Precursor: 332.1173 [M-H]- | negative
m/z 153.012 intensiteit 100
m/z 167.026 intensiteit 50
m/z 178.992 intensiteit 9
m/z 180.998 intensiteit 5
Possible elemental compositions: C17H20ClN3O2 (+0.5 ppm), C13H16ClN9 (+8.6 ppm), C13H15F4N5O (+9.9 ppm); 58 CHNOPSFCl formulas within 10 ppm. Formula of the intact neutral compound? C17H20ClN3O2. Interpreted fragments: 178.992 C9H4ClO2-, 167.026 C9H8ClO-, 153.012 C8H6ClO-. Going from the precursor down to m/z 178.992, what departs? C8H15N3. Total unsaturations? 9. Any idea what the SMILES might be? CC(C)Cn1cc(NC(=O)C2COc3ccc(Cl)cc3C2)cn1. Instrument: Bruker timsTOF Pro 2. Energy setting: 60 eV. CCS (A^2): 210.3.
